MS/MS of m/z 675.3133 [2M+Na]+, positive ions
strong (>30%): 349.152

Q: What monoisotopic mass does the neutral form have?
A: 326.1630
Q: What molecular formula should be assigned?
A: C19H22N2O3
Q: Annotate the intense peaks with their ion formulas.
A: 349.152 C19H22N2NaO3+
Q: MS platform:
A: Bruker timsTOF Pro 2
Q: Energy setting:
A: 20 eV
Q: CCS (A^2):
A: 256.9
